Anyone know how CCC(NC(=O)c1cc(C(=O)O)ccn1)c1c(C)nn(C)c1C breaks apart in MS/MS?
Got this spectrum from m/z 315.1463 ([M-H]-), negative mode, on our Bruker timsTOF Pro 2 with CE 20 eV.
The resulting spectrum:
271.1568 100
315.1475 42
121.0405 41
122.0240 5
Ion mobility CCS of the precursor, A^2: 188.2
